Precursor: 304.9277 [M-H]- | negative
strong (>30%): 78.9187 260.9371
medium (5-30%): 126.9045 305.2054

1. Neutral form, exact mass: 305.9350
2. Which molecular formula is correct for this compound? C13H7BrO2S
3. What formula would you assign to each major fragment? 260.9371 C12H6BrS-, 78.9187 Br-
4. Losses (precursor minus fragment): CO2 (carbon dioxide) to 260.9371
5. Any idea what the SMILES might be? O=C(O)c1sc2c(ccc3ccccc32)c1Br
6. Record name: 3-bromonaphtho[1,2-b]thiophene-2-carboxylic acid
7. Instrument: Orbitrap ID-X, MSn scans merged into one pseudo-MS2
8. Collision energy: NCE 20/30/40/60 merged
